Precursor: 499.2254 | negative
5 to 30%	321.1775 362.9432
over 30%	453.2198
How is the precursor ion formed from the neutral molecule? [M+HCOO]-. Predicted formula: C17H34N4O10. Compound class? Carbohydrates and carbohydrate conjugates. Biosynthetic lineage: Carbohydrates / Polyols / Amino cyclitols. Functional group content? alcohol, primary amine, glycoside. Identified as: ribostamycin. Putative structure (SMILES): C1(CO)OC(OC2C(O)C(N)CC(N)C2OC2OC(CN)C(O)C(O)C2N)C(O)C1O. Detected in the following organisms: Streptomyces ribosidificus, Streptomyces fradiae. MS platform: Orbitrap ID-X. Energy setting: NCE 20.
